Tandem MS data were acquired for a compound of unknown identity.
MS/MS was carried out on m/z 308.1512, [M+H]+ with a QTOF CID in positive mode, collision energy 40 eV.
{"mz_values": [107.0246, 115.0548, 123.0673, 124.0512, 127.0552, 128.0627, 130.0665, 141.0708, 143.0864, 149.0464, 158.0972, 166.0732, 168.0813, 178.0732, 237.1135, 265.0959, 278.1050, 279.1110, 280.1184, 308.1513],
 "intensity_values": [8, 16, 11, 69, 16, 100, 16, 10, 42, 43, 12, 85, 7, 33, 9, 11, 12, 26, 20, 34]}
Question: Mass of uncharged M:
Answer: 307.1433
Question: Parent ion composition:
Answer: C17H18N5O+
Question: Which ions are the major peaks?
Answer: 280.1184 C15H14N5O+; 279.1110 C15H13N5O+; 178.0732 C7H8N5O+; 166.0732 C6H8N5O+; 149.0464 C6H5N4O+; 143.0864 C11H11+; 130.0665 C9H8N+; 128.0627 C10H8+
Question: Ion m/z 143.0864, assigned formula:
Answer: C11H11+
Question: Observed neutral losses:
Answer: C2H4 (ethylene) to 280.1184
Question: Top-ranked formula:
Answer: C17H17N5O
Question: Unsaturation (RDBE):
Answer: 12
Question: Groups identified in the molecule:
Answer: aniline nitrogen; benzene ring; pyrazole; pyrimidine
Question: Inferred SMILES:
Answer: Cn1ncc2c(=O)[nH]c(N3Cc4ccccc4C4(CC4)C3)nc21
